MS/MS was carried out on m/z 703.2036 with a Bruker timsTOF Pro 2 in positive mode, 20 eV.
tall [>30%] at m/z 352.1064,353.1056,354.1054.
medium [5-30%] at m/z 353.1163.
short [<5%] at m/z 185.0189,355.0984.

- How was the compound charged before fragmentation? [2M+H]+
- m/z 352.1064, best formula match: C16H19ClN3O4+
- Composition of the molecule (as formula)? C16H18ClN3O4
- RDBE: 9
- Putative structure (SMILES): O=C(c1ccc(Cl)cc1OCC)N1CC(O)CC1c1nc(C)no1
